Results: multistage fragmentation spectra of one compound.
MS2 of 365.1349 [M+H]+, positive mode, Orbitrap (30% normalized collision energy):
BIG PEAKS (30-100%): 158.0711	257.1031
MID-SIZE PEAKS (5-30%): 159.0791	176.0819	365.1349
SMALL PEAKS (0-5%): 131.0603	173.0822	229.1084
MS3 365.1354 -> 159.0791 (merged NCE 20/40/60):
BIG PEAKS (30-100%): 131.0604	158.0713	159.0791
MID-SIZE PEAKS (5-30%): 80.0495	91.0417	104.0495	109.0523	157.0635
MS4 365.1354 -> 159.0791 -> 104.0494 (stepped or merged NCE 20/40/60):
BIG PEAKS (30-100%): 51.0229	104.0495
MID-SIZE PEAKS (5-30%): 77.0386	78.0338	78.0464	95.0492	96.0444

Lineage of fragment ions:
C18H17N6O3+ -(C9H8N3O3)-> C9H9N3+
1. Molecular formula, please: C18H16N6O3
2. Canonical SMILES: O=C(CCc1nc(-c2ccco2)no1)NCc1ccnc(-n2ccnc2)c1
